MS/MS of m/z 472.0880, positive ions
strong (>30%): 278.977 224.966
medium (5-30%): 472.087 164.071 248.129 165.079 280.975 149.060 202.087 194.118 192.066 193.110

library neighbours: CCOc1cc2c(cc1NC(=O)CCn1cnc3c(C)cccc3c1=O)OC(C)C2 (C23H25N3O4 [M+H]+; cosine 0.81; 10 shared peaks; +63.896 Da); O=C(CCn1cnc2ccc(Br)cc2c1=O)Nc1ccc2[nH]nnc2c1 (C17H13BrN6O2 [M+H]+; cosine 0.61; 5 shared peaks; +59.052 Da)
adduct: [M+H]+
formula: C22H22BrN3O4
groups: amide, benzene ring, pyrimidine, aryl bromide
name: 3-(6-bromo-4-oxo-3,4-dihydroquinazolin-3-yl)-N-(5-ethoxy-2-methyl-2,3-dihydro-1-benzofuran-6-yl)propanamide
smiles: CCOc1cc2c(cc1NC(=O)CCn1cnc3ccc(Br)cc3c1=O)OC(C)C2
instrument: Bruker timsTOF Pro 2
collision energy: stepped 20/40/60 eV
ccs: 211.4
